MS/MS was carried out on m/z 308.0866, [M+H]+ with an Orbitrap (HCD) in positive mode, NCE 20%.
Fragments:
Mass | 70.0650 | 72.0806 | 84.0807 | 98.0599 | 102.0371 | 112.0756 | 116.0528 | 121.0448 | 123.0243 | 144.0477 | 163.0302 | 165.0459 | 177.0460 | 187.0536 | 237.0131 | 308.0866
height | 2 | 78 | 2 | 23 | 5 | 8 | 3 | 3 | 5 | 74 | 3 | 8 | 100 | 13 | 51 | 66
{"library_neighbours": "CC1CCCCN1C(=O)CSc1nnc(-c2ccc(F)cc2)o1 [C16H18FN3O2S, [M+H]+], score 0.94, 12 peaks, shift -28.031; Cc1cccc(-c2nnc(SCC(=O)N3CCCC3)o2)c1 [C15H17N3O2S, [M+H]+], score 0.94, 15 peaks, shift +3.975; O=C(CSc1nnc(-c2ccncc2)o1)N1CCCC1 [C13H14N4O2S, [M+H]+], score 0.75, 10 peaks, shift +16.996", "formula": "C14H14FN3O2S", "groups": "amide, thioether, benzene ring, pyrrolidine, aryl fluoride", "smiles": "O=C(CSc1nnc(-c2ccccc2F)o1)N1CCCC1"}
